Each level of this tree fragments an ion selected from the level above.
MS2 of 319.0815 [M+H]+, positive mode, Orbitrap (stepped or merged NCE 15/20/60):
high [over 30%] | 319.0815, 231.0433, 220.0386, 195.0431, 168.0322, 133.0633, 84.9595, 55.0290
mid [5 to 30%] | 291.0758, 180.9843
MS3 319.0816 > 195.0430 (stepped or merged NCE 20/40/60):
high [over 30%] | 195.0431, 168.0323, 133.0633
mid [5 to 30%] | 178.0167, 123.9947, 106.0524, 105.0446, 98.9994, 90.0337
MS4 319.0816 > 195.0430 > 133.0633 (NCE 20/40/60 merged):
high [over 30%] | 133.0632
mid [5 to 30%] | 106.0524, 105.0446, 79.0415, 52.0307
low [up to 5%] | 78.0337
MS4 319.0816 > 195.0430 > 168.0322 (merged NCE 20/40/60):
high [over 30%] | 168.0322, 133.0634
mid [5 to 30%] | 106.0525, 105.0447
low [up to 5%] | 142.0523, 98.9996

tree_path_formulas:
C12H12ClN8O+ -(C4H4N4O)-> C8H8ClN4+ -(CHN)-> C7H7ClN3+
- From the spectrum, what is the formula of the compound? C12H11ClN8O
- Please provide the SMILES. C(CC(=O)Nc1cc(Cl)ccc1-n1cncn1)n1cnnn1
